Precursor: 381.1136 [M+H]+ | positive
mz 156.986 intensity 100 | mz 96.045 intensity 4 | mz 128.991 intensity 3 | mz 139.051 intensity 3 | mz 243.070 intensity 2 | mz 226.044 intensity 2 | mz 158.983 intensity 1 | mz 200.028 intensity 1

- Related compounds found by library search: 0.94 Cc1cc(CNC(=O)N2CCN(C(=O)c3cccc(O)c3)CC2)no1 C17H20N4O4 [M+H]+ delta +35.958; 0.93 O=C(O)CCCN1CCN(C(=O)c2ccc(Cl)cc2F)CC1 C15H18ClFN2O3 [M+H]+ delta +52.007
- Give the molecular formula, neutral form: C17H18ClFN4O3
- Translate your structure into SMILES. Cc1cc(CNC(=O)N2CCN(C(=O)c3ccc(F)cc3Cl)CC2)no1
- MS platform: Bruker timsTOF Pro 2
- Energy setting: 40 eV
